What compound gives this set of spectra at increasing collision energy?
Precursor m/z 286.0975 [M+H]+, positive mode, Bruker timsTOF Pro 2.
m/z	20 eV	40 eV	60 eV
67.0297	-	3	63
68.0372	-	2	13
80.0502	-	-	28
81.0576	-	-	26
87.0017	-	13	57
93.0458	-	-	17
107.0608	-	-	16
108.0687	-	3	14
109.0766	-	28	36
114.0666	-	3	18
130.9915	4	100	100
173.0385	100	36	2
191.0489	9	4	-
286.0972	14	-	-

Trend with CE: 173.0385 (C6H9N2O2S+) dominant early, 130.9915 (C3H3N2O2S+) dominant late.
1. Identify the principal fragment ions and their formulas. 173.0385 C6H9N2O2S+, 130.9915 C3H3N2O2S+, 114.0666 C4H8N3O+, 109.0766 C6H9N2+, 108.0687 C6H8N2+, 107.0608 C6H7N2+, 93.0458 C5H5N2+, 87.0017 C2H3N2S+
2. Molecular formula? C10H15N5O3S
3. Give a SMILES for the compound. CCc1nc(NS(=O)(=O)c2cn(C(C)C)cn2)no1
4. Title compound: N-(5-ethyl-1,2,4-oxadiazol-3-yl)-1-(propan-2-yl)-1H-imidazole-4-sulfonamide
